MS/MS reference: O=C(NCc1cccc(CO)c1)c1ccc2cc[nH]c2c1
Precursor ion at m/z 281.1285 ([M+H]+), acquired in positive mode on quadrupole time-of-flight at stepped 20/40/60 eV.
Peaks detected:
mid (5-30%): 77.040 [C6H5+] / 79.055 [C6H7+] / 89.039 [C7H5+] / 91.055 [C7H7+] / 103.056 [C8H7+] / 119.047 [C8H7O+] / 146.061 [C9H8NO+] / 178.078 / 204.080 / 205.090 / 235.099 | high (>30%): 116.049 [C8H6N+] / 121.066 [C8H9O+] / 144.044 [C9H6NO+] / 220.113 / 263.122
Ion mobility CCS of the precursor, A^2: 231.6
